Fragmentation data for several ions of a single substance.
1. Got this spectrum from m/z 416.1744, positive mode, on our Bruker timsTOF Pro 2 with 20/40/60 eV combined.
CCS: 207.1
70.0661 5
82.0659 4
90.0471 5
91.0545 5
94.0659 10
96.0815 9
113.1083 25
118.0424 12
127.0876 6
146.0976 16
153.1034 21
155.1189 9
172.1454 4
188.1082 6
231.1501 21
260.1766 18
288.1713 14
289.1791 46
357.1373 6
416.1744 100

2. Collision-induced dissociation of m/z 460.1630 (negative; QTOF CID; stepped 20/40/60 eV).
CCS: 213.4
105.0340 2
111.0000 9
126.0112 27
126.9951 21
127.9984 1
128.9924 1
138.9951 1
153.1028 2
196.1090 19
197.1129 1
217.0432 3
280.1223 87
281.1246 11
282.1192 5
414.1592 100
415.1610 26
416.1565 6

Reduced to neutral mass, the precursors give 415.1671 from 416.1744 as [M+H]+, 415.1648 from 460.1630 as [M+HCOO]-.
{"formula": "C22H26ClN3O3", "fragments": "from the [M+HCOO]- precursor, 414.1592 C22H25ClN3O3-, 280.1223 C14H19ClN3O-, 196.1090 C9H14N3O2-, 126.9951 C6H4ClO-, 111.0000 C6H4Cl-", "smiles": "CNC(=O)CN1CCC(NC(=O)C(Oc2ccc(Cl)cc2)c2ccccc2)CC1"}
